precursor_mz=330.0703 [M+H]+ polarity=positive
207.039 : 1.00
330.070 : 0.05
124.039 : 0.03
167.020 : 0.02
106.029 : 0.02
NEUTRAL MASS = 329.0634
CANDIDATE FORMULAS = C8H16FN5O4S2 (+0.8 ppm), C16H12FN3O2S (-1.2 ppm), C9H9F2N9OS (+3.5 ppm); 43 CHNOPSFCl formulas within 5 ppm
FORMULA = C16H12FN3O2S
SMILES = O=C(OC1CN(c2nc3ccc(F)cc3s2)C1)c1cccnc1
INSTRUMENT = Orbitrap ID-X
COLLISION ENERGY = 30% (normalized)
